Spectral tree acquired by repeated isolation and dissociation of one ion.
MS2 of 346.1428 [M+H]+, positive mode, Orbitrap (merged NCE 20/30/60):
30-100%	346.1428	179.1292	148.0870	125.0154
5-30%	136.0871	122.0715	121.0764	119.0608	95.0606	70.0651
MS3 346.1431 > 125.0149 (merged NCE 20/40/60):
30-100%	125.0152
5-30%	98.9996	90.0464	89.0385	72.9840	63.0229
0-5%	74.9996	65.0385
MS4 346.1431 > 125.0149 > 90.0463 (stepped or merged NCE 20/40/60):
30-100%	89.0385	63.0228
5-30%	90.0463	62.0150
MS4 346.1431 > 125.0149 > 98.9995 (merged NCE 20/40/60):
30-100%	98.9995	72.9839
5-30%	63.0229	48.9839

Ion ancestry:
C17H21ClN5O+ -(C10H15N5O)-> C7H6Cl+ -(Cl)-> C7H6+
C17H21ClN5O+ -(C10H15N5O)-> C7H6Cl+ -(C2H2)-> C5H4Cl+
1. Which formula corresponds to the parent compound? C17H20ClN5O
2. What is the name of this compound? 1-[(4-chlorophenyl)methyl]-3-methyl-3-[1-(6-methylpyridazin-3-yl)azetidin-3-yl]urea
3. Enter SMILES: C1(N(C)C(=O)NCc2ccc(Cl)cc2)CN(c2ccc(C)nn2)C1
